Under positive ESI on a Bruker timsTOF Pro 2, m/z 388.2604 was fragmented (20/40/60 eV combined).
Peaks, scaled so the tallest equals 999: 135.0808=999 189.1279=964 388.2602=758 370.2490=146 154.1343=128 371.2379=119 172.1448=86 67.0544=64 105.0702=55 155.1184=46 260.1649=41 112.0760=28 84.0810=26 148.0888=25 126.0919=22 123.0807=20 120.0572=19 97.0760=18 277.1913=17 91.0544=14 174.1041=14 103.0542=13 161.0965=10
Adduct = [M+H]+
Neutral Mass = 387.2522
Precursor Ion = C22H34N3O3+
Fragments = 370.2490 C22H32N3O2+; 189.1279 C13H17O+; 135.0808 C9H11O+
Diagnostic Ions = 84.0810 = tetrahydropyridinium (piperidine type)
Formula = C22H33N3O3
Rdbe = 8
Groups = amide; methoxy; primary amine; benzene ring; piperidine
Smiles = C1CC(C(=O)NCCN)CN(C(=O)C2(c3ccc(C)c(OC)c3)CCCC2)C1
